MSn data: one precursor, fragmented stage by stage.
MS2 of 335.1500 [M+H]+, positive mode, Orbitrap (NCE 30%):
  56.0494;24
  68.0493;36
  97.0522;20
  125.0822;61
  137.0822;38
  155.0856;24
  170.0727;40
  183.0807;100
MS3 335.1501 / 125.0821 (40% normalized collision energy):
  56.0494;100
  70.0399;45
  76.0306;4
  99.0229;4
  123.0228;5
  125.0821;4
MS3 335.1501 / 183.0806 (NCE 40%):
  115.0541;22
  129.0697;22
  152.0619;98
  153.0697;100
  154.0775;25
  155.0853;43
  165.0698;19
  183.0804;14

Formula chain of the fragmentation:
C19H19N4O2+, minus C14H10O2 gives C5H9N4+
C19H19N4O2+, minus C6H8N4O gives C13H11O+
What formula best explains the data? C19H18N4O2. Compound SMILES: O=C(COc1ccc(-c2ccccc2)cc1)N1CC(n2nccn2)C1.
